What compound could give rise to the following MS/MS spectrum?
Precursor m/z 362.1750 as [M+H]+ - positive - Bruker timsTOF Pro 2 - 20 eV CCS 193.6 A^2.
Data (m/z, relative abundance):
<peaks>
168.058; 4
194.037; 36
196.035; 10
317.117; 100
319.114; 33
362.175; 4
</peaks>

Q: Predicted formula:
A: C18H24ClN5O
Q: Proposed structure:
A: C1Cc2ccc(Cl)cc2CN1C(=O)NCC(c1cnn(C)c1)N(C)C
